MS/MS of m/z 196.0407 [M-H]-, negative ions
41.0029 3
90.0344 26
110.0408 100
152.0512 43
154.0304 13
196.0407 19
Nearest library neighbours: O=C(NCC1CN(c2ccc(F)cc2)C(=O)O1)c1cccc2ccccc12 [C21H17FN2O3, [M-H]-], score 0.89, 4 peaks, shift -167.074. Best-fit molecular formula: C9H8FNO3. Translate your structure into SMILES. CC(=O)Nc1cc(F)ccc1C(=O)O. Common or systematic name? 2-Acetamido-4-fluorobenzoic acid. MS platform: Orbitrap ID-X. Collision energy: NCE 20/30/60 merged.
